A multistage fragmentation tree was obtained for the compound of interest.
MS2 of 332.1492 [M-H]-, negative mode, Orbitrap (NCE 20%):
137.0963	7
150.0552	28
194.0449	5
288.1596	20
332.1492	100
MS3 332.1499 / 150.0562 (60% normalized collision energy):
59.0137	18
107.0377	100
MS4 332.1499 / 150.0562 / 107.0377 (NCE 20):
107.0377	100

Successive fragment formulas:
C18H22NO5-, minus C10H14O3 gives C8H8NO2-, minus C2H3O gives C6H5NO-
Formula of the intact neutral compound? C18H23NO5. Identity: 5-(acetyloxy)-2-[(3-cyclohexylpropanoyl)amino]benzoic acid. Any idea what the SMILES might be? CC(=O)Oc1ccc(NC(=O)CCC2CCCCC2)c(C(=O)O)c1.
